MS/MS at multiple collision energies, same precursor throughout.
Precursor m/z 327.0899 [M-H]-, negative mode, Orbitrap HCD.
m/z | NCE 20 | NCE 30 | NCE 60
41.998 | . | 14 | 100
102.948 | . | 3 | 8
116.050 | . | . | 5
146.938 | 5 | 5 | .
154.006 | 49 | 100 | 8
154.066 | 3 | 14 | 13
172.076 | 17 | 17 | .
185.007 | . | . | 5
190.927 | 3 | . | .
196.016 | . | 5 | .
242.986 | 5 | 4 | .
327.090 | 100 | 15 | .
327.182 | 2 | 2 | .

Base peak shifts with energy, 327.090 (C18H16ClN2O2-) first, then 41.998 (CNO-) at the top of the ramp.
{"fragments": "172.076 C11H10NO-; 154.066 C11H8N-; 154.006 C7H5ClNO-; 41.998 CNO-", "formula": "C18H17ClN2O2", "smiles": "O=C(NC(CO)Cc1c[nH]c2ccccc12)c1ccc(Cl)cc1"}
